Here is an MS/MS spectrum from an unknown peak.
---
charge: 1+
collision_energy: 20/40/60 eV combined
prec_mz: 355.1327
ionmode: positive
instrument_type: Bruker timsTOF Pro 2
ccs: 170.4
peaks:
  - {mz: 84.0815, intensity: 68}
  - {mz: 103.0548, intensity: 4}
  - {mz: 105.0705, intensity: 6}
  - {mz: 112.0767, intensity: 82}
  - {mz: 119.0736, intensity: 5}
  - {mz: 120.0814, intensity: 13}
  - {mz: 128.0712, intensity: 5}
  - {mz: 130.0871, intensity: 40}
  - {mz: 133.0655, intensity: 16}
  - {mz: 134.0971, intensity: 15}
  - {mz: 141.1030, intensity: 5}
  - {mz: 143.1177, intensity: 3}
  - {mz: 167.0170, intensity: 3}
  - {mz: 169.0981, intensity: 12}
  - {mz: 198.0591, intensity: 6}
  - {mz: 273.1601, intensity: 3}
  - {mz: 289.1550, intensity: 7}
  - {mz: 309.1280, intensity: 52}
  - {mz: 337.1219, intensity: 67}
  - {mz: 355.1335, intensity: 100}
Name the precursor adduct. [M+H]+
Monoisotopic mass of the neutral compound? 354.1249
Report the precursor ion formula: C16H23N2O5S+
Fragment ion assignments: 337.1219 C16H21N2O4S+; 112.0767 C6H10NO+; 84.0815 C5H10N+
m/z 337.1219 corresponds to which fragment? C16H21N2O4S+
Neutral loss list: H2O (water) to 337.1219
Are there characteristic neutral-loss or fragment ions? 84.0815 = tetrahydropyridinium (piperidine type)
Formula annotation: C16H22N2O5S
Hydrogen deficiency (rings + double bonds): 7
Notes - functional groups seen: carboxylic acid, amide, sulfonamide, benzene ring, piperidine
Enter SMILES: CNS(=O)(=O)c1ccc(CCC(=O)N2CCCC(C(=O)O)C2)cc1
Chemical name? 1-{3-[4-(methylsulfamoyl)phenyl]propanoyl}piperidine-3-carboxylic acid
